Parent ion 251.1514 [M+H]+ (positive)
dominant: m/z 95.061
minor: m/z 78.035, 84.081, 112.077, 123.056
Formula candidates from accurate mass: C9H19FN4O3 (0.0 ppm), C12H18N4O2 (+4.6 ppm), C12H26OS2 (+6.5 ppm), C9H22N4O2S (-8.9 ppm), C11H22O6 (+9.9 ppm); 9 CHNOPSFCl formulas within 10 ppm. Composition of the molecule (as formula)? C12H18N4O2. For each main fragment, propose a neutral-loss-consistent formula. 123.056 C6H7N2O+; 112.077 C6H10NO+; 95.061 C5H7N2+. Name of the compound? 2-(5-methyl-1H-pyrazol-3-yl)-N-(2-methyl-6-oxopiperidin-3-yl)acetamide. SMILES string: Cc1cc(CC(=O)NC2CCC(=O)NC2C)n[nH]1. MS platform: Bruker timsTOF Pro 2. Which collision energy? 60 eV.
